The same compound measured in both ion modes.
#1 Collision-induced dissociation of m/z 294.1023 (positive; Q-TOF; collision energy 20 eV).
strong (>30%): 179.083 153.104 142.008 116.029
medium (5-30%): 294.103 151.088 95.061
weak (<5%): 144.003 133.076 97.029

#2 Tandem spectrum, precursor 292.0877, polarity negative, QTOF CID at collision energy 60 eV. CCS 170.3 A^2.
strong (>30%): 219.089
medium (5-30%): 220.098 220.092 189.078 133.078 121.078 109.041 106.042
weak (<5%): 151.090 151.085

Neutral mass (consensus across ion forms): 293.0950 from 294.1023 as [M+H]+; 293.0950 from 292.0877 as [M-H]-
1. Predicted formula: C12H15N5O2S
2. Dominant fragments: from the [M-H]- precursor, 133.078 C8H9N2-; 121.078 C7H9N2-; 109.041 C5H5N2O-
3. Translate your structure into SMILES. Cc1nnc(NC(=O)C2CCOC2c2cnn(C)c2)s1
